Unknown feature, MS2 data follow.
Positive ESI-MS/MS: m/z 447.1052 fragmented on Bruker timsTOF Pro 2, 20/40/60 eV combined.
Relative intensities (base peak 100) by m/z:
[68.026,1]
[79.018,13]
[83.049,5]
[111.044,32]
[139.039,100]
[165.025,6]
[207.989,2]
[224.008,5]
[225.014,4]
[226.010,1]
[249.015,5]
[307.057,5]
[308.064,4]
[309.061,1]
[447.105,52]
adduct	[M+H]+
neutral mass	446.0970
formula	C21H22N2O5S2
groups	ester, methoxy, thioether, furan, thiophene, pyrimidine
smiles	COC(=O)c1ccc(CSc2nc3sc4c(c3c(=O)n2CC2CCCO2)CCC4)o1
